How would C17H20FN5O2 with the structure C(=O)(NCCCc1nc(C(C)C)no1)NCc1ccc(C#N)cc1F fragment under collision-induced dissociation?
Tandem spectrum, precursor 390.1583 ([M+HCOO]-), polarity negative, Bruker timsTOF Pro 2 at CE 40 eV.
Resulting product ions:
100.019 164 C7H2N-
120.025 999 C7H3FN-
145.041 285 C8H5N2O-
167.061 158
170.036 717 C9H4N3O-
171.044 471
172.051 605 C9H6N3O-
193.107 510
Ion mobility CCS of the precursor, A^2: 199.9
